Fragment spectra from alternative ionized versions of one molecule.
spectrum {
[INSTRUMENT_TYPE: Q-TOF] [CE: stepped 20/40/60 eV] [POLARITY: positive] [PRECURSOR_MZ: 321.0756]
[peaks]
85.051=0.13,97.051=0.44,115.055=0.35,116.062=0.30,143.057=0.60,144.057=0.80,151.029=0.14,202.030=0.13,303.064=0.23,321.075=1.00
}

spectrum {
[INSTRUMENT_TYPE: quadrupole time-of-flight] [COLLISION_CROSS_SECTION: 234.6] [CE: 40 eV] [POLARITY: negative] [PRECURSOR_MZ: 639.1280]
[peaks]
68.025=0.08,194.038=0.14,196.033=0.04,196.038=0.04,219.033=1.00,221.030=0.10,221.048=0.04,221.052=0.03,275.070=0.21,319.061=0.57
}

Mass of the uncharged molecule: 320.0683 from 321.0756 as [M+H]+, 320.0676 from 639.1280 as [2M-H]-.
Formula: C14H13ClN4O3
Fragments: from the [M+H]+ precursor, 303.064 C14H12ClN4O2+, 143.057 C4H7N4O2+, 116.062 C9H8+, 115.055 C9H7+, 97.051 C3H5N4+
Smiles: O=C(O)Cn1cnc(NC(=O)C2CC2c2ccccc2Cl)n1
Name: 2-{3-[2-(2-chlorophenyl)cyclopropaneamido]-1H-1,2,4-triazol-1-yl}acetic acid
